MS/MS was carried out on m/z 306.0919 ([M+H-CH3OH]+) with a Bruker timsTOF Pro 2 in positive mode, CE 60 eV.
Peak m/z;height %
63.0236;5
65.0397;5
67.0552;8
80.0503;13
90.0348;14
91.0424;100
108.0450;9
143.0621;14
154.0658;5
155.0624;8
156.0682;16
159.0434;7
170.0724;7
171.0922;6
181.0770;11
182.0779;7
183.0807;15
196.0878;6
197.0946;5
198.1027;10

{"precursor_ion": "C14H16N3O3S+", "formula": "C15H19N3O4S", "rdbe": "8", "smiles": "COC(C)(c1nc(-c2cccc(NS(C)(=O)=O)c2)no1)C1CC1"}
